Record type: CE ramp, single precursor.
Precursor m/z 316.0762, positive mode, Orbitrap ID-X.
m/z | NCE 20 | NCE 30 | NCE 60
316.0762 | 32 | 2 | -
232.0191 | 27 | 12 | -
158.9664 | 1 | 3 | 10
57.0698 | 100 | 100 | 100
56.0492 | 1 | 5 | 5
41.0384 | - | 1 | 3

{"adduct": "[M+H]+", "fragments": "232.0191 C9H11ClNO2S+; 57.0698 C4H9+", "formula": "C14H18ClNO3S", "smiles": "c1cc(Cl)ccc1S(=O)(=O)C1CN(C(=O)C(C)(C)C)C1"}
